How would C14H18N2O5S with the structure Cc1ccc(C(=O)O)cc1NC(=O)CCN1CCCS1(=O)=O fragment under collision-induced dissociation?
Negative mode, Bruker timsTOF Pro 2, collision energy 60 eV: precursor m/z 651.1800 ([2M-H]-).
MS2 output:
strong (>30%): 120.012
medium (5-30%): 91.981 148.044 160.077 233.094 281.097
weak (<5%): 90.986 106.067 176.036 189.103 217.134
